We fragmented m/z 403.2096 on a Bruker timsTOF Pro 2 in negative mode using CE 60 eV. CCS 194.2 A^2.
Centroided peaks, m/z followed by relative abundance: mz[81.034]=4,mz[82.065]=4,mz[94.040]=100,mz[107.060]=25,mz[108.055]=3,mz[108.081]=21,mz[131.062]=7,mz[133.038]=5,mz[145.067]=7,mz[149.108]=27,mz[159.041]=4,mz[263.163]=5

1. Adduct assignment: [M+HCOO]-
2. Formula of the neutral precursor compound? C18H26N6O2
3. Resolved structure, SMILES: c1cncc(NCC2CC(=O)N(CCOC)C2c2cnn(C(C)C)c2)n1
